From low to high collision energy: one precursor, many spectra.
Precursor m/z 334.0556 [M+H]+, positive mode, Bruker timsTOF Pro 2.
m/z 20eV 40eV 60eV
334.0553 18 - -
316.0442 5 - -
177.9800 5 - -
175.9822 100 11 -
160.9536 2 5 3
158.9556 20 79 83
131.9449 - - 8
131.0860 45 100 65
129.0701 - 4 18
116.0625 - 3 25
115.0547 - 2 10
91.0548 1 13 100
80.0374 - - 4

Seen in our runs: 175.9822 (C4H7BrN3+) tops the low-energy scan, 91.0548 (C7H7+) tops the high-energy scan.
Question: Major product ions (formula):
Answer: 175.9822 C4H7BrN3+, 158.9556 C4H4BrN2+, 131.0860 C10H11+, 129.0701 C10H9+, 116.0625 C9H8+, 115.0547 C9H7+, 91.0548 C7H7+
Question: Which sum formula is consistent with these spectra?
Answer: C15H16BrN3O
Question: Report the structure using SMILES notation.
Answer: O=C(NCc1[nH]ncc1Br)C1CCc2ccccc2C1
